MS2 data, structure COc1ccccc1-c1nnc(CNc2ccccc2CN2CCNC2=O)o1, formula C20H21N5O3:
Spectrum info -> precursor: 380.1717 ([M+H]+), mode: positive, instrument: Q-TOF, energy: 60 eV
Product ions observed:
strong (>30%): 91.055 118.065 135.045
medium (5-30%): 77.039 99.056 106.066 117.058 120.081 177.066
weak (<5%): 79.055 92.050 120.045 134.050
Ion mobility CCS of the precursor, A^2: 191.5
